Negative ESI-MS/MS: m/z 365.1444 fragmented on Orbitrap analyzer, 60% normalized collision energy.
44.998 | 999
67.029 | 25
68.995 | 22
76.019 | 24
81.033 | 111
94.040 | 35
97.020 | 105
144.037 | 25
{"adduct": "[M+HCOO]-", "neutral_mass": "320.1460", "formula": "C13H19F3N4O2", "fragments": "94.040 C4H4N3-; 81.033 C3H3N3-", "groups": "urea, pyrazole, trifluoromethyl", "smiles": "CC1(C)CC(NC(=O)Nc2cnn(CC(F)(F)F)c2)CCO1"}
